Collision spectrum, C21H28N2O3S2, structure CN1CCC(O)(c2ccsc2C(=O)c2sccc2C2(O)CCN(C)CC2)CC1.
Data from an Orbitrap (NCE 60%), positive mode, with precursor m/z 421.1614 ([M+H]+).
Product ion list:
Tall [above 30% of base peak]:
58.0648 [C3H8N+]
Medium [5-30%]:
70.0648 [C4H8N+] 44.0493 [C2H6N+] 176.0530 [C10H10NS+] 72.0804 [C4H10N+]
Short [below 5%]:
42.0337 [C2H4N+] 98.0961 [C6H12N+] 269.0337
